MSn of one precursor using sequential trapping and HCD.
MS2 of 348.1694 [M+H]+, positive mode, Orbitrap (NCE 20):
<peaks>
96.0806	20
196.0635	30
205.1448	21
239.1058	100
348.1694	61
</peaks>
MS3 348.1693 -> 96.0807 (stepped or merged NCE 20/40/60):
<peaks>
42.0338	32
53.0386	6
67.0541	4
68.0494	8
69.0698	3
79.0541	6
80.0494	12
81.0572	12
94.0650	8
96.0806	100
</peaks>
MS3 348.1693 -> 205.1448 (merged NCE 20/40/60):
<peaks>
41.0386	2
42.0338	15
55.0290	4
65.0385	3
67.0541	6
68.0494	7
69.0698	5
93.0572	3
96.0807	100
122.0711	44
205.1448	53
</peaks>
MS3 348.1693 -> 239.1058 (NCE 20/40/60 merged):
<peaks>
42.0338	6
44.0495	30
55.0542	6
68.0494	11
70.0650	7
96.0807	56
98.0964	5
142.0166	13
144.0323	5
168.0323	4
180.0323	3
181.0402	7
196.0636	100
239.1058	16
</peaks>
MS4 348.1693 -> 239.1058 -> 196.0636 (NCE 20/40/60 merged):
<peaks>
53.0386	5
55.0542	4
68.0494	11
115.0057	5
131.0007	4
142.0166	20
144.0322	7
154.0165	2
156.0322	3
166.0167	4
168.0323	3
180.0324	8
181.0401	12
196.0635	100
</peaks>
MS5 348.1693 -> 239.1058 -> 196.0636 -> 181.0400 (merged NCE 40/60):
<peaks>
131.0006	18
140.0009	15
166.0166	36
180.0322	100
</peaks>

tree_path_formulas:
C16H23ClN7+ -(C10H13ClN6)-> C6H10N+
C16H23ClN7+ -(C5H6ClN3)-> C11H17N4+
C16H23ClN7+ -(C5H7N3)-> C11H16ClN4+ -(C2H5N)-> C9H11ClN3+ -(CH3)-> C8H8ClN3+
Q: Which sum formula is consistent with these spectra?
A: C16H22ClN7
Q: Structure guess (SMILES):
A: CN(c1ncc(Cl)cn1)C1CCN(Cc2nnc3n2CCC3)CC1
